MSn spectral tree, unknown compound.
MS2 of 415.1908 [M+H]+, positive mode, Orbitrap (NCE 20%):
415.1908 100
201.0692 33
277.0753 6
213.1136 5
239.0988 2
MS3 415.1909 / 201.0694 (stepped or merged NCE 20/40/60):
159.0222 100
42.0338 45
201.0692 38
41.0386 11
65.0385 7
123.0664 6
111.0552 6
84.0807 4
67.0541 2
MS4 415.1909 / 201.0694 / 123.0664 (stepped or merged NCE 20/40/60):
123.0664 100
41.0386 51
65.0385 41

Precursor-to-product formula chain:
C20H27N6O2S+, minus C12H14N4 gives C8H13N2O2S+
Determine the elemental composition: C20H26N6O2S. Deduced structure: Cc1nn(C(C)C)c(C)c1S(=O)(=O)N1CCC2CN(c3ccc(C#N)cn3)CC21.
